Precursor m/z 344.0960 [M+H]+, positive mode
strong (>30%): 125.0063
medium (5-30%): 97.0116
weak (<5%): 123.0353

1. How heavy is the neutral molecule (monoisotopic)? 343.0903
2. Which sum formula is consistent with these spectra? C16H14FN5OS
3. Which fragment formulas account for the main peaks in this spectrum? 125.0063 C6H5OS+
4. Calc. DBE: 12
5. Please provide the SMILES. Cc1ccc(C(=O)Nc2cc(-n3nnnc3C3CC3)ccc2F)s1
6. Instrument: Bruker timsTOF Pro 2
7. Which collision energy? 60 eV
8. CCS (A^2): 277.6
